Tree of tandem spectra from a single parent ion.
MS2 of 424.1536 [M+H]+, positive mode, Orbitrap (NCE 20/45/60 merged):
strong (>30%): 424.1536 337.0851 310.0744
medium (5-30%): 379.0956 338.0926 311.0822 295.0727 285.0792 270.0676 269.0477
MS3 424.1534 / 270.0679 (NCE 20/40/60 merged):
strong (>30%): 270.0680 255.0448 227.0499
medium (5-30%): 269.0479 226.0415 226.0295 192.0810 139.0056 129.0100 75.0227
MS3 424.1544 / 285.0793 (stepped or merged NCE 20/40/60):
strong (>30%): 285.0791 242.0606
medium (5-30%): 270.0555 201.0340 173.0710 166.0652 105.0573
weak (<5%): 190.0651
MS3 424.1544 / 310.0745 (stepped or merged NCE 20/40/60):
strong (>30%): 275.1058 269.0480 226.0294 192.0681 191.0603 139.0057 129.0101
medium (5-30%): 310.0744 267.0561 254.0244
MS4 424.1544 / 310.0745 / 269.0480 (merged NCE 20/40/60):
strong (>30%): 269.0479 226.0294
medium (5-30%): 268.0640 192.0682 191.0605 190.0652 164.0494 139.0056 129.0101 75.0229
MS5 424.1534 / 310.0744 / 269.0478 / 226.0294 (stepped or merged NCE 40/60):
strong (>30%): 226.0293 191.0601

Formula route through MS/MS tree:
C22H23ClN5O2+, minus C6H10N4O gives C16H13ClNO+
C22H23ClN5O2+, minus C6H9N3O gives C16H14ClN2O+
C22H23ClN5O2+, minus C5H10N2O gives C17H13ClN3O+, minus C2H3N gives C15H10ClN2O+, minus C2H3O gives C13H7ClN2+
1. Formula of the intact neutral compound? C22H22ClN5O2
2. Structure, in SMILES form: CCNC(=O)CC1N=C(c2ccc(Cl)cc2)c2cc(OC)ccc2-n2c(C)nnc21
